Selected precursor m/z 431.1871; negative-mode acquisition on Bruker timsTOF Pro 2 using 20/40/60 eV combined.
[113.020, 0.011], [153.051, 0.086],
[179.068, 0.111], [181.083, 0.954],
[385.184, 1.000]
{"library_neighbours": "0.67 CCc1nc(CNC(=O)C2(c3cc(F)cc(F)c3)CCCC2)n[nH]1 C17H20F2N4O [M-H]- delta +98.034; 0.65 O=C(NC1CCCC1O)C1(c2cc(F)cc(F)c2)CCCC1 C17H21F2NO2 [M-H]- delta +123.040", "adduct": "[M+HCOO]-", "candidate_formulas": "C18H36ClFOS2 (+2.3 ppm), C16H32F2N2O2S2 (+4.1 ppm), C13H28F2N6O3S (-5.9 ppm), C21H24F2N4O (-7.6 ppm); 85 CHNOPSFCl formulas within 10 ppm", "formula": "C21H24F2N4O", "precursor_ion": "C22H25F2N4O3-", "groups": "amide; benzene ring; pyrrolidine; aryl fluoride", "smiles": "c1ccnnc1N1CCCC1CNC(=O)C1(c2cc(F)cc(F)c2)CCCC1", "name": "1-(3,5-difluorophenyl)-N-{[1-(pyridazin-3-yl)pyrrolidin-2-yl]methyl}cyclopentane-1-carboxamide"}
